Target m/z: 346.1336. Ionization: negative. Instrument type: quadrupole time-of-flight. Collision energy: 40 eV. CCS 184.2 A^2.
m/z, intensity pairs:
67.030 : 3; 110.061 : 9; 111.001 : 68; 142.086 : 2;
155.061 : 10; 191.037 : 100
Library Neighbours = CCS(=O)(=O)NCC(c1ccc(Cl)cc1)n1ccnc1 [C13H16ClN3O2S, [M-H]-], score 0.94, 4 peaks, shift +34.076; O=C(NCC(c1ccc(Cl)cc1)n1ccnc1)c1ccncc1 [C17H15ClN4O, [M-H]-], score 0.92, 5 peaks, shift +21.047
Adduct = [M-H]-
Candidate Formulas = C18H22ClN3O2 (+2.4 ppm), C13H20ClF2N7 (-8.1 ppm), C11H21N7O4S (+9.5 ppm); 64 CHNOPSFCl formulas within 10 ppm
Formula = C18H22ClN3O2
Smiles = COC1(C(=O)NCC(c2ccc(Cl)cc2)n2ccnc2)CCCC1
